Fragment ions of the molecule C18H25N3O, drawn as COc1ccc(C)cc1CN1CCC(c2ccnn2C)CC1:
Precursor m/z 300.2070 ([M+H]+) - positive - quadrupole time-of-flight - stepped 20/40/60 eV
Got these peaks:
dominant, > 30 %: m/z 105.071 [C8H9+] 135.082 [C9H11O+]
intermediate, 5–30 %: m/z 77.040 [C6H5+] 79.056 [C6H7+] 103.055 [C8H7+] 300.208 [C18H26N3O+]
minor, ≤ 5 %: m/z 107.087 [C8H11+]
Ion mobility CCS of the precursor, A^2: 174.7
